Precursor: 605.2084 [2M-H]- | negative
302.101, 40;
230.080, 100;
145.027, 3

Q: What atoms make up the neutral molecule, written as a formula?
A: C14H16F3NO3
Q: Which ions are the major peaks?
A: 302.101 C14H15F3NO3-, 230.080 C11H11F3NO-
Q: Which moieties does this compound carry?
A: carboxylic acid, amide, benzene ring, trifluoromethyl
Q: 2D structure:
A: CC(C)N(CCC(=O)O)C(=O)c1ccc(C(F)(F)F)cc1
Q: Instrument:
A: Bruker timsTOF Pro 2
Q: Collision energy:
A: 40 eV
Q: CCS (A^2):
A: 237.8
